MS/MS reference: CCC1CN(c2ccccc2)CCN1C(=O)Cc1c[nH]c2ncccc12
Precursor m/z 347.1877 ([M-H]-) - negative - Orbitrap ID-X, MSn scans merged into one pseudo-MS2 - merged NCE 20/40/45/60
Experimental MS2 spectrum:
# high [above 30% of base peak]
347.1884 [C21H23N4O-],147.0563
# mid [5-30%]
158.0477 [C9H6N2O-],131.0611 [C8H7N2-],129.0458 [C8H5N2-],106.0660 [C7H8N-]
